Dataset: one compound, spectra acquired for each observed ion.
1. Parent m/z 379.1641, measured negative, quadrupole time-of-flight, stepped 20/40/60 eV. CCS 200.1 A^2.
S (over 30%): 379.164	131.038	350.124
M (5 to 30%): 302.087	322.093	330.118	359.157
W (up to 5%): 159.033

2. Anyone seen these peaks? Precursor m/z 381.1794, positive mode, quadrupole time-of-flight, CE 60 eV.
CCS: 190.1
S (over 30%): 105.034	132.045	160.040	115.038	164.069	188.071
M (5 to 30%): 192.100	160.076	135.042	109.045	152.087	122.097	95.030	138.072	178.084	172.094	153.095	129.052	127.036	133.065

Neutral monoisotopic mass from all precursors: 380.1714 from 379.1641 as [M-H]-, 380.1721 from 381.1794 as [M+H]+.
- Assigned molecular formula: C20H23F3N2O2
- Key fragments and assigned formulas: from the [M-H]- precursor, 350.124 C18H17F3N2O2-, 330.118 C18H16F2N2O2-, 322.093 C16H13F3N2O2-, 302.087 C16H12F2N2O2-, 131.038 C8H5NO-
- Report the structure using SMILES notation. CCOc1ccc2cc(C(=O)N3CCC(C(F)(F)F)C4(CCC4)C3)[nH]c2c1
- What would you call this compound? 6-(6-ethoxy-1H-indole-2-carbonyl)-9-(trifluoromethyl)-6-azaspiro[3.5]nonane
